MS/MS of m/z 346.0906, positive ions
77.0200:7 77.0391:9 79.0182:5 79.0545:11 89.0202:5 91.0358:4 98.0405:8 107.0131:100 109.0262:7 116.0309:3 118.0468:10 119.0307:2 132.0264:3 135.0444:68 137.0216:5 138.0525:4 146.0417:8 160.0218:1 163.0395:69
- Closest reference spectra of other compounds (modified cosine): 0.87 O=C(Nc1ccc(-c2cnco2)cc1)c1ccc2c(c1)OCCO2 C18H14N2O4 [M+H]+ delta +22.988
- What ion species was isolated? [M+H]+
- Which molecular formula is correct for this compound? C15H14F3NO5
- Give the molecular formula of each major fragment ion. 163.0395 C9H7O3+, 146.0417 C6H6F2NO+, 135.0444 C8H7O2+, 118.0468 C5H6F2N+, 109.0262 C4H4F3+, 107.0131 C6H3O2+, 79.0545 C6H7+, 77.0391 C6H5+
- Characteristic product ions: 77.0391 = phenyl
- RDBE: 8
- In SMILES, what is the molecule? O=C(c1ccc2c(c1)OCCO2)N1CCC(C(=O)O)(C(F)(F)F)C1
- Instrument: Bruker timsTOF Pro 2
- Energy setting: 60 eV
- Collision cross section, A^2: 172.5
